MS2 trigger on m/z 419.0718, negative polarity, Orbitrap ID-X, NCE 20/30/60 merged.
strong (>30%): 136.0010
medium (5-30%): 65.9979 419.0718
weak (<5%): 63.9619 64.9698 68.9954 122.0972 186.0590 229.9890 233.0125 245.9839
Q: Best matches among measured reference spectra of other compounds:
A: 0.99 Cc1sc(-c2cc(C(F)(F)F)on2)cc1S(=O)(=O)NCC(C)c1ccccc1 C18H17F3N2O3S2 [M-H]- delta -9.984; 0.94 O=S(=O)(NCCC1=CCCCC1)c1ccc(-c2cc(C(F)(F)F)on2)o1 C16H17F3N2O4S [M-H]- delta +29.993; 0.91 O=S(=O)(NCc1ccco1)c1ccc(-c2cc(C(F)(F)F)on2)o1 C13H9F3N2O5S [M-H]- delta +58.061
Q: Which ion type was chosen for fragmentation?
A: [M-H]-
Q: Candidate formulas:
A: C17H19F3N2O3S2 (+0.4 ppm), C30H12O3 (+1.0 ppm), C14H12N8O8 (+3.0 ppm); 146 CHNOPSFCl formulas within 5 ppm
Q: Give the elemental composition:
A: C17H19F3N2O3S2
Q: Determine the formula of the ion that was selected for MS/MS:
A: C17H18F3N2O3S2-
Q: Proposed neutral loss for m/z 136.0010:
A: C13H17NO2S2
Q: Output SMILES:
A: Cc1sc(-c2cc(C(F)(F)F)on2)cc1S(=O)(=O)NCCC1=CCCCC1
Q: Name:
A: N-[2-(CYCLOHEX-1-EN-1-YL)ETHYL]-2-METHYL-5-[5-(TRIFLUOROMETHYL)-1,2-OXAZOL-3-YL]THIOPHENE-3-SULFONAMIDE
